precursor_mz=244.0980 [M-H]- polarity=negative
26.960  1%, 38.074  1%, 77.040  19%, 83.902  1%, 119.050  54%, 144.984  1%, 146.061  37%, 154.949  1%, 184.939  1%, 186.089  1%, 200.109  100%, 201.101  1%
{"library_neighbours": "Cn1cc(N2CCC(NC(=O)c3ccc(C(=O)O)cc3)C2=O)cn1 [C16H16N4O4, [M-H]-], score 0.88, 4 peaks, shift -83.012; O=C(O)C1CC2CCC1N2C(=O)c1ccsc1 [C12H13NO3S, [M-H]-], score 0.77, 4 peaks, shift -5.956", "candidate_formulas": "C14H15NO3 (+0.3 ppm), C9H18F3NOS (-3.4 ppm), C8H17F2NO5 (-9.0 ppm), C12H12FN5 (-9.8 ppm); 12 CHNOPSFCl formulas within 10 ppm", "formula": "C14H15NO3", "fragments": "200.109 C13H14NO-, 146.061 C9H8NO-, 77.040 C6H5-", "groups": "carboxylic acid, amide, benzene ring", "smiles": "O=C(O)c1cccc(C(=O)NC2CC=CCC2)c1", "instrument": "Bruker timsTOF Pro 2", "collision_energy": "40 eV", "ccs": "177.8"}
